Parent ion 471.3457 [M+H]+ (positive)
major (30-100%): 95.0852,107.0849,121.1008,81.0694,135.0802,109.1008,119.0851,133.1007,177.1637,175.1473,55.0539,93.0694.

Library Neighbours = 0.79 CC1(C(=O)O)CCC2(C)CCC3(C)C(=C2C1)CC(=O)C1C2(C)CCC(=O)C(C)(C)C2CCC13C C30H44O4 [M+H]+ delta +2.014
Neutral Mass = 470.3396
Formula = C30H46O4
Fragments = 121.1008 C9H13+; 107.0849 C8H11+; 95.0852 C7H11+
Class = Triterpenoids
Np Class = Terpenoids > Triterpenoids
Groups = carboxylic acid, ketone, alcohol
Smiles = CC1(C(=O)O)CCC2(C)CCC3(C)C(=CC(=O)C4C5(C)CCC(O)C(C)(C)C5CCC43C)C2C1
Instrument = Orbitrap ID-X
Collision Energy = NCE 60
